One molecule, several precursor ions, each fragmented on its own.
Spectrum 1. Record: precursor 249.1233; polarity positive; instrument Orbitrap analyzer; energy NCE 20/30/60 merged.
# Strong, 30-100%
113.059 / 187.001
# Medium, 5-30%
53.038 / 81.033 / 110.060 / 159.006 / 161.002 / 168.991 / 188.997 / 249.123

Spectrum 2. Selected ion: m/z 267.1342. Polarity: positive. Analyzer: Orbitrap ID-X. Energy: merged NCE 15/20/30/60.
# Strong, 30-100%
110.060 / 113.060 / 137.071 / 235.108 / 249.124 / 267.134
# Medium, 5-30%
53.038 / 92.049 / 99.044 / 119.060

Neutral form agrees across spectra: 266.1266 from 249.1233 as [M+H-H2O]+, 266.1269 from 267.1342 as [M+H]+.
Candidate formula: C13H18N2O4
MS2 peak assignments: from the [M+H]+ precursor, 249.124 C13H17N2O3+; 235.108 C12H15N2O3+; 137.071 C7H9N2O+; 113.060 C6H9O2+; 110.060 C6H8NO+
Proposed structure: COCC(C)(CC(=O)O)NC(=O)c1cccc(C)n1
